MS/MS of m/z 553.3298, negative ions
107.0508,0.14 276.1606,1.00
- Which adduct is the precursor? [2M-H]-
- What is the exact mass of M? 277.1678
- Which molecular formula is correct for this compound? C16H23NO3
- Best-matching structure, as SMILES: CC(O)(CNC(=O)Cc1cccc(O)c1)C1CCCC1
- Compound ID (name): N-(2-cyclopentyl-2-hydroxypropyl)-2-(3-hydroxyphenyl)acetamide
- Instrument: Bruker timsTOF Pro 2
- Which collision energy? 20/40/60 eV combined
- CCS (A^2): 232.3
